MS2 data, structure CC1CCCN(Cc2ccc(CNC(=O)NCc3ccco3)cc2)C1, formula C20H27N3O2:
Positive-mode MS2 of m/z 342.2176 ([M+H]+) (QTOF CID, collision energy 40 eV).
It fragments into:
Big peaks: 81.0346 [C5H5O+] 91.0553 [C7H7+] 119.0738 [C8H9N+] 120.0813 [C8H10N+] 146.0610 [C9H8NO+]
Mid-size peaks: 93.0709 [C7H9+] 96.0454 [C5H6NO+] 118.0658 [C8H8N+] 139.0512 [C6H7N2O2+] 162.0800 [C9H10N2O+] 200.1078 [C13H14NO+]
Small peaks: 98.0972 [C6H12N+] 175.0873 [C10H11N2O+]
CCS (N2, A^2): 190.4
